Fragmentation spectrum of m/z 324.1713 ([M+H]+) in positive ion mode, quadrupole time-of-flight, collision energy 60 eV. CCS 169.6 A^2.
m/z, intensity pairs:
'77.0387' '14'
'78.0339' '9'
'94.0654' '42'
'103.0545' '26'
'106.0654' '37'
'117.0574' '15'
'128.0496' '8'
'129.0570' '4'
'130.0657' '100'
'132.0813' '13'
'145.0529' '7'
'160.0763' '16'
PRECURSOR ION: C19H22N3O2+
DIAGNOSTIC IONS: 130.0657 = indolylmethyl (quinolinium), 77.0387 = phenyl
FORMULA: C19H21N3O2
GROUPS: amide, methoxy, benzene ring, pyridine, indole
SMILES: COc1cccc2[nH]cc(CC(=O)N(C)CCc3ccccn3)c12
